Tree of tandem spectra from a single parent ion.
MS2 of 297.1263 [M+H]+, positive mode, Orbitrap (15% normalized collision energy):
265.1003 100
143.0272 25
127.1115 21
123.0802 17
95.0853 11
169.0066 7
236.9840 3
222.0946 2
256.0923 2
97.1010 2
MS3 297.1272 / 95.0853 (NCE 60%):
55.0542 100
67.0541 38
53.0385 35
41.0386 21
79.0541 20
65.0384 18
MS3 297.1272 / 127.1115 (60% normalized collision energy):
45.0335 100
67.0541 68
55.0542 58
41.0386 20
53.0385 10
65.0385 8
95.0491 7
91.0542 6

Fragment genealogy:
C14H21N2O3S+, minus C7H10N2O3S gives C7H11+
C14H21N2O3S+, minus C6H6N2O2S gives C8H15O+
formula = C14H20N2O3S
smiles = COC1(C(=O)Nc2csc(C(N)=O)c2)CCCCCC1
